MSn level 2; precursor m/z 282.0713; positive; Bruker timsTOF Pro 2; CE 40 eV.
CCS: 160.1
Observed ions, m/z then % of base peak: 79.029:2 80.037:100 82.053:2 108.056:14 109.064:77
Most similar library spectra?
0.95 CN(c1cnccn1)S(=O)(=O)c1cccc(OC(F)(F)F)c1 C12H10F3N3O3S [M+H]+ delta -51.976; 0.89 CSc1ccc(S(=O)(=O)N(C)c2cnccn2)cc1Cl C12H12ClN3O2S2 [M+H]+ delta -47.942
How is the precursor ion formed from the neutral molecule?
[M+H]+
Formula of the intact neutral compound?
C12H12FN3O2S
Structure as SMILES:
c1(C)cc(F)ccc1S(=O)(=O)N(C)c1cnccn1
